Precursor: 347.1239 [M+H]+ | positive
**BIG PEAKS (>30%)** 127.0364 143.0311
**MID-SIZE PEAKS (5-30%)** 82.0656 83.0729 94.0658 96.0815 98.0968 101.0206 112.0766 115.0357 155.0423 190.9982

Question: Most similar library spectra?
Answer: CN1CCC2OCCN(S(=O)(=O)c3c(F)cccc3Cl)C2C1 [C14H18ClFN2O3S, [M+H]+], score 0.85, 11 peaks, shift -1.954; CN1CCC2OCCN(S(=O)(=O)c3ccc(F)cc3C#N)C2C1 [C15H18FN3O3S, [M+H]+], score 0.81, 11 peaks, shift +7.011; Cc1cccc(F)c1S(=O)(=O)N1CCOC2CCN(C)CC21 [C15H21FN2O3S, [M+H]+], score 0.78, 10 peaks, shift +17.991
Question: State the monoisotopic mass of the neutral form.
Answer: 346.1163
Question: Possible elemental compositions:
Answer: C13H14F4N6O (+0.3 ppm), C15H20F2N2O3S (+1.0 ppm), C18H22N2OS2 (-2.1 ppm), C17H18F4O3 (-7.5 ppm); 88 CHNOPSFCl formulas within 10 ppm
Question: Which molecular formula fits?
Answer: C15H20F2N2O3S
Question: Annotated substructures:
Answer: tertiary amine; sulfonamide; benzene ring; piperidine; morpholine; aryl fluoride
Question: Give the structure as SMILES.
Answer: Cc1cc(S(=O)(=O)N2CCOC3CCN(C)CC32)c(F)cc1F
Question: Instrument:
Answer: Bruker timsTOF Pro 2
Question: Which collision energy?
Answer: 60 eV
Question: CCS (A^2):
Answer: 178.9
